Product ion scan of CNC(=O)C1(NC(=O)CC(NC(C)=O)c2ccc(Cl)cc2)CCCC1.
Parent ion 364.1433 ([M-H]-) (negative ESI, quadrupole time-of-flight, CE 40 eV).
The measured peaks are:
above 30% of base peak at m/z 167.082 [C8H11N2O2-] / 141.103 [C7H13N2O-].
5-30% at m/z 305.107 [C16H18ClN2O2-] / 246.068.
below 5% at m/z 275.073 / 175.088 [C10H11N2O-] / 125.017 [C7H6Cl-] / 183.112 / 180.021 [C9H7ClNO-] / 165.106 / 307.097.
Collision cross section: 187.0
